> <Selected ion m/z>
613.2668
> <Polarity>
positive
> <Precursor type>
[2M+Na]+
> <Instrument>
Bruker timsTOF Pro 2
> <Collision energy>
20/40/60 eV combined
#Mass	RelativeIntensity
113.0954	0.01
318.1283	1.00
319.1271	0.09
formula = C16H19F2NO2
rdbe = 7
smiles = O=C(NCC1(c2ccc(F)cc2F)CC1)C1(O)CCCC1
